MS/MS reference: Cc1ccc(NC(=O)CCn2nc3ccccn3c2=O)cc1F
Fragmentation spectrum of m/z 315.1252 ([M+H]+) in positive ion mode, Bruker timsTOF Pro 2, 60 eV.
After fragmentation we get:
MAJOR [over 30%]: 136.051 [C6H6N3O+]
MODERATE [5 to 30%]: 78.034 / 93.045 / 94.052 / 109.045 [C7H6F+] / 111.048 [C6H6FN+] / 126.072 [C7H9FN+]
MINOR [up to 5%]: 92.037 / 108.056 [C5H6N3+] / 120.032 / 148.051 [C7H6N3O+] / 162.072 [C10H9FN+]
